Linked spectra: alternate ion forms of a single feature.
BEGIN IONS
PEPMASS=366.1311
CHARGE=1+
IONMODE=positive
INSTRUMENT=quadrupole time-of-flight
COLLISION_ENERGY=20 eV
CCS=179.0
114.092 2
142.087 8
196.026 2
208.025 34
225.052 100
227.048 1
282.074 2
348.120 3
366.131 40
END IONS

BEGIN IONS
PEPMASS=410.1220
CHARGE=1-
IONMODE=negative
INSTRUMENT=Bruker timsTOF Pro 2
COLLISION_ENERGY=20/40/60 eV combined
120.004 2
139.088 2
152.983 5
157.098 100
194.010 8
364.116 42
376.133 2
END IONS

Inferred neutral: 365.1238 from 366.1311 as [M+H]+, 365.1238 from 410.1220 as [M+HCOO]-
{"formula": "C17H23N3O2S2", "fragments": "from the [M+H]+ precursor, 225.052 C10H13N2S2+, 208.025 C10H10NS2+, 142.087 C7H12NO2+", "smiles": "Cc1nc(-c2ccc(CCNC(=O)CNC(=O)C(C)(C)C)s2)cs1", "name": "2,2-dimethyl-N-[({2-[5-(2-methyl-1,3-thiazol-4-yl)thiophen-2-yl]ethyl}carbamoyl)methyl]propanamide"}
